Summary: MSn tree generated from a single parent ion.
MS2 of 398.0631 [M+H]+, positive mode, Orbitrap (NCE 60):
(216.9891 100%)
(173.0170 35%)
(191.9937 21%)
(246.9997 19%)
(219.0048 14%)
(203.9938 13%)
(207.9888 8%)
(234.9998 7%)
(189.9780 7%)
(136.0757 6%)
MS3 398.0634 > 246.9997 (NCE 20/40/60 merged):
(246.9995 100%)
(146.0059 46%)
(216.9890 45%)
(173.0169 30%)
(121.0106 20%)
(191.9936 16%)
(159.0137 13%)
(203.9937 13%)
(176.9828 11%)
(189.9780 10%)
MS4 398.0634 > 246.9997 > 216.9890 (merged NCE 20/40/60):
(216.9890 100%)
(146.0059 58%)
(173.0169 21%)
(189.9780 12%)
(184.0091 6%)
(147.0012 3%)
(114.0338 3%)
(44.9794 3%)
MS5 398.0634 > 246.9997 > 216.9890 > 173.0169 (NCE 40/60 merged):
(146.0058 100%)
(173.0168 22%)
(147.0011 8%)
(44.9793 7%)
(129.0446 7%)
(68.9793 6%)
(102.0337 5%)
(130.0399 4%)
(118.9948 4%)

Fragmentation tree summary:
C19H16N3O3S2+ -(C8H9NO2)-> C11H7N2OS2+ -(CH2O)-> C10H5N2S2+ -(CS)-> C9H5N2S+
Q: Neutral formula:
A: C19H15N3O3S2
Q: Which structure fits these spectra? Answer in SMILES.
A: COc1ccccc1NC(=O)Cn1cnc2scc(-c3cccs3)c2c1=O
